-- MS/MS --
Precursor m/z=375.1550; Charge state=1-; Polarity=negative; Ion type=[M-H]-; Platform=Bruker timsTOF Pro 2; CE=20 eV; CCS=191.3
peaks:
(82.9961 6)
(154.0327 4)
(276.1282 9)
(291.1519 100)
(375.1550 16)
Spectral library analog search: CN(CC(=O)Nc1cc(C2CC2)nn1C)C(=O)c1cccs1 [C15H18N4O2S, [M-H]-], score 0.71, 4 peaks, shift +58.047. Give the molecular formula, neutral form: C20H25FN2O2S. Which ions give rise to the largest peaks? 291.1519 C16H20FN2O2-; 276.1282 C15H17FN2O2-; 154.0327 C7H8NOS-; 82.9961 C4H3S-. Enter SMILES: CN(CC(=O)NC(CC(C)(C)C)c1ccc(F)cc1)C(=O)c1cccs1.
